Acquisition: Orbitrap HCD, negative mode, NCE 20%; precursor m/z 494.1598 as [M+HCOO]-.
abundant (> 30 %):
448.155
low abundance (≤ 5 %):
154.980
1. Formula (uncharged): C24H24ClN5O2
2. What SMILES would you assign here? c1cc(Cl)ccc1-c1ccc(N2CCCC(C(=O)Nc3ccc(NC(C)=O)cc3)C2)nn1
